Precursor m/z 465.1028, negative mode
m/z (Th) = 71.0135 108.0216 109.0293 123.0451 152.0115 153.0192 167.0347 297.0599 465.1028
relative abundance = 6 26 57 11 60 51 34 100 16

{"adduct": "[M-H]-", "candidate_formulas": "C14H23Cl2F3N6O4 (-2.0 ppm), C21H22O12 (-2.3 ppm), C17H26N2O9S2 (+4.5 ppm); 197 CHNOPSFCl formulas within 5 ppm", "formula": "C21H22O12", "smiles": "COc1cc(C(=O)O)ccc1OC1OC(COC(=O)c2ccc(O)c(O)c2)C(O)C(O)C1O", "instrument": "Orbitrap ID-X", "collision_energy": "merged NCE 20/30/60"}
